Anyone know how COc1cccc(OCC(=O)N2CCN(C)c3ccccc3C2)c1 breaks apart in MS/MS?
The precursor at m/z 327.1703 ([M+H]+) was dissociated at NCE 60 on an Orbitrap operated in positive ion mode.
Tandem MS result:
174.091:13 146.096:50 146.084:17 144.081:17 137.060:50 134.096:9 132.081:58 131.073:93 130.065:12 125.059:13 120.081:10 118.065:12 109.065:13 105.070:20 91.054:9 85.052:100
